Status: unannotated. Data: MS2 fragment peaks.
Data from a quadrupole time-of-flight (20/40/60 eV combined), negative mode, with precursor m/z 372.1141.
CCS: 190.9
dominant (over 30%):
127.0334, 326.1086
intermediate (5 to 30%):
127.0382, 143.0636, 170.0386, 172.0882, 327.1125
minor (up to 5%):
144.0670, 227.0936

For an [M+HCOO]- ion, the uncharged species has mass 372.1141 - 44.9982 = 327.1159 Da.
Taking C16H17N5OS from the 50 candidates at 10 ppm (+1.6 ppm error, RDBE 11).
Can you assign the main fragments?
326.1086 C16H16N5OS-, loss of formic acid from the adduct (CH2O2)
227.0936 C12H11N4O-, loss of C5H7NO2S
172.0882 C10H10N3-, loss of C7H8N2O3S
170.0386 C6H8N3OS-, loss of C11H10N2O2
127.0334 C5H7N2S-, loss of C12H11N3O3
Structure: N(Cc1cnn(-c2ccccc2)c1)C(=O)NCc1scnc1C (C16H17N5OS).
Caveat: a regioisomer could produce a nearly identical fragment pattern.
